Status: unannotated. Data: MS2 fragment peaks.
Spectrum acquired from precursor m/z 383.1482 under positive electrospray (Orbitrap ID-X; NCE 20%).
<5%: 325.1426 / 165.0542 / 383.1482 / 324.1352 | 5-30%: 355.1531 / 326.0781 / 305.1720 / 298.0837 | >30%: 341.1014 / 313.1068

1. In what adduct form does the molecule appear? [M+H-H2O]+
2. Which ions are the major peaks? 355.1531 C21H23O5+; 341.1014 C19H17O6+; 326.0781 C18H14O6+; 325.1426 C20H21O4+; 313.1068 C18H17O5+; 298.0837 C17H14O5+; 165.0542 C9H9O3+
3. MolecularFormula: C22H24O7
4. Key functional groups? ketone, alcohol, methoxy, benzene ring
5. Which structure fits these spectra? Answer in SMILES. COC1=C(OC)C(=O)C23C(=C1)CC(C)C2(C)C(O)c1cc2c(c(OC)c13)OCO2
6. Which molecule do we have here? Heteroclitin G
